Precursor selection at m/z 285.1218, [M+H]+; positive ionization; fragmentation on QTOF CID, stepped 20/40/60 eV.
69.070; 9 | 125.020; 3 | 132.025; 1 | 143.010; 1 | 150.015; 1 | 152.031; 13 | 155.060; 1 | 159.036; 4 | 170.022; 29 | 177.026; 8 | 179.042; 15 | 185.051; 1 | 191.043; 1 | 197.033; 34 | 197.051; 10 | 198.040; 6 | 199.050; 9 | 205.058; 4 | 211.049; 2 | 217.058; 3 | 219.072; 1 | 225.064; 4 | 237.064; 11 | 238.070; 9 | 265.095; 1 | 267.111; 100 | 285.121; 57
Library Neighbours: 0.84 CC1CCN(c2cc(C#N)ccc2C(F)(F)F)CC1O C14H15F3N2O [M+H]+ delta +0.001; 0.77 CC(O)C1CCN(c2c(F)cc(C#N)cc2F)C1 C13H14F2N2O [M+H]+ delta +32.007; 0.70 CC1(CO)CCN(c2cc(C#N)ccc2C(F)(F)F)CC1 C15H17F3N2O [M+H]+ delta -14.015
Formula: C14H15F3N2O
Smiles: CC(O)C1CCN(c2cc(C#N)ccc2C(F)(F)F)C1
Name: 3-[3-(1-hydroxyethyl)pyrrolidin-1-yl]-4-(trifluoromethyl)benzonitrile
